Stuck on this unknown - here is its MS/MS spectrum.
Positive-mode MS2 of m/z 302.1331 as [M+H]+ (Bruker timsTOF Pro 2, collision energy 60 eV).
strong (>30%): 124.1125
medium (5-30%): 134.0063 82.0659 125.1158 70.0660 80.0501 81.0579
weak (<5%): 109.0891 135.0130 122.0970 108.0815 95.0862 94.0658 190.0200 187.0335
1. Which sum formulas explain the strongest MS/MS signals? 134.0063 C7H4NS+; 124.1125 C8H14N+; 109.0891 C7H11N+; 82.0659 C5H8N+; 81.0579 C5H7N+; 80.0501 C5H6N+; 70.0660 C4H8N+
2. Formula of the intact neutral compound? C16H19N3OS
3. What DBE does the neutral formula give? 9
4. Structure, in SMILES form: O=C(Nc1nccc2sccc12)C(C1CC1)N1CCCC1
